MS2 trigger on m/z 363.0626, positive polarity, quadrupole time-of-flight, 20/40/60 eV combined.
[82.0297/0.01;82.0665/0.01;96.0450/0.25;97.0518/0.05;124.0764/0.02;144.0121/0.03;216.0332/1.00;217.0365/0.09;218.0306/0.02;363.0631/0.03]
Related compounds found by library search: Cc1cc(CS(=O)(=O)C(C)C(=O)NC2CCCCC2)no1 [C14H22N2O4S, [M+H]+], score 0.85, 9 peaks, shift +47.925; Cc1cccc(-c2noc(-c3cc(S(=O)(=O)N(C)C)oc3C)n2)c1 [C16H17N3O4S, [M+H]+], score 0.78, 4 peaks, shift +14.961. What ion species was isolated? [M+H]+. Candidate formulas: C14H19ClF4S2 (+0.1 ppm), C14H13F3N2O4S (+1.4 ppm), C12H15F4O6P (+3.0 ppm), C20H8F6 (+6.4 ppm), C18H13F2O4P (+9.3 ppm); 159 CHNOPSFCl formulas within 10 ppm. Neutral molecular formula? C14H13F3N2O4S. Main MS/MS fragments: 216.0332 C8H10NO4S+. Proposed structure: Cc1cc(CS(=O)(=O)C(C)C(=O)Nc2ccc(F)c(F)c2F)no1. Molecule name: 2-[(5-methyl-1,2-oxazol-3-yl)methanesulfonyl]-N-(2,3,4-trifluorophenyl)propanamide.
